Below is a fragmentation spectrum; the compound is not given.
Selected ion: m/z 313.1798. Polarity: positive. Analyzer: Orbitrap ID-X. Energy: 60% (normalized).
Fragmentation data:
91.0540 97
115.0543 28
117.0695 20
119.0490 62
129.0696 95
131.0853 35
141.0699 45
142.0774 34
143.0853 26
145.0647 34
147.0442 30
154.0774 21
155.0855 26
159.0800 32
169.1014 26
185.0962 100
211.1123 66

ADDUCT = [M+H-H2O]+
NEUTRAL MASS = 330.1831
FRAGMENTS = 185.0962 C13H13O+, 129.0696 C10H9+, 91.0540 C7H7+
FORMULA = C20H26O4
CLASS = Diterpenoids
SMILES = CC(C)(O)c1ccc2c(c1)C(=O)CC1C(C)(C(=O)O)CCCC21C
NAME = 15-Hydroxy-7-oxodehydroabietic acid
